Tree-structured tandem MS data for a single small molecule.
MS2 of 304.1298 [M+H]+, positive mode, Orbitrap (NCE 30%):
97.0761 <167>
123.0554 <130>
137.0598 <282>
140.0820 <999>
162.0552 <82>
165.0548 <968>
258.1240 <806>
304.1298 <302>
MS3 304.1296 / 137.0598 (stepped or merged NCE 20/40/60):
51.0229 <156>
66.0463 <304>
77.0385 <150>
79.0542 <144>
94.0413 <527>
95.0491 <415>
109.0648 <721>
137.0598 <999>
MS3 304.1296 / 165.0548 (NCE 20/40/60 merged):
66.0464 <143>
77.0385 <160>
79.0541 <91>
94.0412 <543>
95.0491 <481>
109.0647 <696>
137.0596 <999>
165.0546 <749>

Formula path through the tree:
C15H18N3O4+, minus C7H9N3O2 gives C8H9O2+
C15H18N3O4+, minus C6H9N3O gives C9H9O3+
{"formula": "C15H17N3O4", "smiles": "COc1ccc(C(NC(=O)c2cc(C)nn2C)C(=O)O)cc1"}
